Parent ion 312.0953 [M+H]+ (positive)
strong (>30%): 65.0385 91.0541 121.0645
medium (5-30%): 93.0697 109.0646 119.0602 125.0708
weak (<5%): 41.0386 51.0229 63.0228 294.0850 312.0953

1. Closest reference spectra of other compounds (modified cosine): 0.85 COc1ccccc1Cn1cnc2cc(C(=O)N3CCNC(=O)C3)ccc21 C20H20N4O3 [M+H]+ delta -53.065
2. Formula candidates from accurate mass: C14H12F3N3O2 (-0.4 ppm), C9H13ClF3N7 (+2.3 ppm), C16H16ClF2NO (-2.7 ppm), C10H22N3O2PS2 (-3.5 ppm), C10H19FN3O3PS (+3.7 ppm); 27 CHNOPSFCl formulas within 5 ppm
3. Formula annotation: C14H12F3N3O2
4. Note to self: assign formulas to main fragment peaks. 121.0645 C8H9O+, 91.0541 C7H7+, 65.0385 C5H5+
5. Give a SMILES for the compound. COc1ccccc1CNC(=O)c1nccc(C(F)(F)F)n1
6. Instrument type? Orbitrap ID-X, MSn scans merged into one pseudo-MS2
7. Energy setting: NCE 15/20/30/40/60 merged
